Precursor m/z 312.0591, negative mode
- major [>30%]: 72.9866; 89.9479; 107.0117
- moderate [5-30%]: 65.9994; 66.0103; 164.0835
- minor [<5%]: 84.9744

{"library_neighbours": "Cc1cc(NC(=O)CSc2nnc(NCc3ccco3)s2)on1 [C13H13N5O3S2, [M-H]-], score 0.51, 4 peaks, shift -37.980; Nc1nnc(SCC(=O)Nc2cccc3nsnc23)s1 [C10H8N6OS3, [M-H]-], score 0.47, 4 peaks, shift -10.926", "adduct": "[M-H]-", "neutral_mass": "313.0667", "candidate_formulas": "C9H14F6NO2P (-0.8 ppm), C11H15N5O2S2 (-1.1 ppm), C14H14F2NO3P (-5.0 ppm), C10H20ClN3O2S2 (-6.9 ppm); 65 CHNOPSFCl formulas within 10 ppm", "formula": "C11H15N5O2S2", "fragments": "65.9994 C3NO-", "groups": "amide; thioether", "name": "2-[(5-amino-1,3,4-thiadiazol-2-yl)sulfanyl]-N-(3-tert-butyl-1,2-oxazol-5-yl)acetamide", "smiles": "CC(C)(C)c1cc(NC(=O)CSc2nnc(N)s2)on1", "instrument": "Bruker timsTOF Pro 2", "collision_energy": "60 eV", "ccs": "177.0"}
